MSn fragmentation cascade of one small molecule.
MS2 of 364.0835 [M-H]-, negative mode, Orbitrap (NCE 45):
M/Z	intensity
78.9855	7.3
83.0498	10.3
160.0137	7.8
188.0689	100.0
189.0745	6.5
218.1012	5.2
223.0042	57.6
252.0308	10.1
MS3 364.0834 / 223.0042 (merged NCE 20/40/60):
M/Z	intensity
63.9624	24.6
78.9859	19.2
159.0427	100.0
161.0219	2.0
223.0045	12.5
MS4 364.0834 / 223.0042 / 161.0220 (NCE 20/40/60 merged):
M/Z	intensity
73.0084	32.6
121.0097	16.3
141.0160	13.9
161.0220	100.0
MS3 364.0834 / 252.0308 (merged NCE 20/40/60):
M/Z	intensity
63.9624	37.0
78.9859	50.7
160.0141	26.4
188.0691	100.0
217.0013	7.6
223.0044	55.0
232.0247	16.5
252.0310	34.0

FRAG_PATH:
C15H17F3NO4S-, minus C7H11NO2 gives C8H6F3O2S-, minus CH2OS gives C7H4F3O-
C15H17F3NO4S-, minus C6H8O2 gives C9H9F3NO2S-
Formula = C15H18F3NO4S
Smiles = CS(=O)(=O)c1cc(CNC(=O)C2(O)CCCC2)cc(C(F)(F)F)c1
